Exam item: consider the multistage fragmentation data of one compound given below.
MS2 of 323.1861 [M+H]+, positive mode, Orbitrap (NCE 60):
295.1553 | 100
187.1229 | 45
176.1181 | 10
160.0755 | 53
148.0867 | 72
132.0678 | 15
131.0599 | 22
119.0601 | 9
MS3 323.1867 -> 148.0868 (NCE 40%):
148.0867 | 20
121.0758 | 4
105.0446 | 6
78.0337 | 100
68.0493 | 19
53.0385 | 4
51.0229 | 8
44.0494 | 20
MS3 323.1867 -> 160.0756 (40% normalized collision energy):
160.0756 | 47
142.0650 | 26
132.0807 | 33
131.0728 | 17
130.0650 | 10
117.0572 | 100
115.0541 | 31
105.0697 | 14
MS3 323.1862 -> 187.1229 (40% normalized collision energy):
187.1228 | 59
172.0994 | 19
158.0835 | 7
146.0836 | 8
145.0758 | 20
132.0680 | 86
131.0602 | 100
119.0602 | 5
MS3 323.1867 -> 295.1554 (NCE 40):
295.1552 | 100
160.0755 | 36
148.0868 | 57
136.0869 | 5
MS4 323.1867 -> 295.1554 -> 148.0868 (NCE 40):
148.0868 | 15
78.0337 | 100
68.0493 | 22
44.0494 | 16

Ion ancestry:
C19H23N4O+ -(C11H13NO)-> C8H10N3+
C19H23N4O+ -(C9H13N3)-> C10H10NO+
C19H23N4O+ -(C7H8N2O)-> C12H15N2+
C19H23N4O+ -(C2H4)-> C17H19N4O+ -(C9H9NO)-> C8H10N3+
Formula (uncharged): C19H22N4O
Canonical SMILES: O=c1cccc2n1CC1CC2CN(c2cc(C3CCC3)ncn2)C1
